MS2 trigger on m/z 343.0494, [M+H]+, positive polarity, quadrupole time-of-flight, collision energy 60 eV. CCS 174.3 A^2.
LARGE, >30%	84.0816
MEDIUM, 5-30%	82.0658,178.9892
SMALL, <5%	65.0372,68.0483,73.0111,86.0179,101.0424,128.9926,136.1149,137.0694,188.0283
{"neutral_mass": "342.0417", "formula": "C12H14ClF3N2O2S", "smiles": "N(C1CCNCC1)S(=O)(=O)c1ccc(Cl)c(C(F)(F)F)c1"}
